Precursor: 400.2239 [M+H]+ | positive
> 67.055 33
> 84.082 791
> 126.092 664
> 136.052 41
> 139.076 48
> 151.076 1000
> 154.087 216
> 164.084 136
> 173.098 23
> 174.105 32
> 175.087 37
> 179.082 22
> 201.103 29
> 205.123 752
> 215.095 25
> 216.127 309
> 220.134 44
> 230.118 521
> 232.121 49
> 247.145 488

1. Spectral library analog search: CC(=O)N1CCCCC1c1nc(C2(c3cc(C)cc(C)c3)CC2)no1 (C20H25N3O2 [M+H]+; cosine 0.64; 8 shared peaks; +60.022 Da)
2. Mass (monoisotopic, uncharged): 399.2158
3. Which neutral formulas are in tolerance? C22H29N3O4 (+2.0 ppm), C13H34N7O3PS (-3.8 ppm), C22H32ClF2NO (+6.4 ppm), C18H25N9O2 (+8.8 ppm); 65 CHNOPSFCl formulas within 10 ppm
4. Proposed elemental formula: C22H29N3O4
5. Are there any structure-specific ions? 84.082 = tetrahydropyridinium (piperidine type)
6. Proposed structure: COc1ccc(C2(c3noc(C4CCCCN4C(C)=O)n3)CCCC2)cc1OC
7. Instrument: Bruker timsTOF Pro 2
8. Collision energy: 40 eV
9. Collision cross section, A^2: 192.5
